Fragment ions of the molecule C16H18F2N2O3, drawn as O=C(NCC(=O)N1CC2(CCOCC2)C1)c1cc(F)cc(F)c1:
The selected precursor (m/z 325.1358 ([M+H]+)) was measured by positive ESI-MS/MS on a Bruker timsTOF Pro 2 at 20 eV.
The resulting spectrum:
# high [above 30% of base peak]
128.1076 [C7H14NO+] 325.1367 [C16H19F2N2O3+]
# mid [5-30%]
141.0155 [C7H3F2O+] 170.0421 [C8H6F2NO+] 198.0370 [C9H6F2NO2+] 307.1262 [C16H17F2N2O2+]
# low [below 5%]
93.0701 [C7H9+] 111.0812 [C7H11O+]
